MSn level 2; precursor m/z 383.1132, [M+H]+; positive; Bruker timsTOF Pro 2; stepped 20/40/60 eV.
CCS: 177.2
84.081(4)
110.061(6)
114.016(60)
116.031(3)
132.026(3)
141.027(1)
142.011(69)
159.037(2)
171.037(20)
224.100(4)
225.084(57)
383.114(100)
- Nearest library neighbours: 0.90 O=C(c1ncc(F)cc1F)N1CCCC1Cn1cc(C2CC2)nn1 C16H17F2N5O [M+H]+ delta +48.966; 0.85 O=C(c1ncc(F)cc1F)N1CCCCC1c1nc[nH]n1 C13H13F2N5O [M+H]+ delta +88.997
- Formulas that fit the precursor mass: C12H20F2N6O2S2 (+0.5 ppm), C12H20FN4O7P (+1.5 ppm), C17H14F4N4O2 (+1.7 ppm), C14H27Cl2F2O3P (+4.3 ppm), C15H24Cl2F4O2 (-7.9 ppm); 155 CHNOPSFCl formulas within 10 ppm
- Neutral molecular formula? C17H14F4N4O2
- Any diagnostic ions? 84.081 = tetrahydropyridinium (piperidine type)
- Give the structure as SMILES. O=C(NC1CCCN(C(=O)c2ncc(F)cc2F)C1)c1ncc(F)cc1F
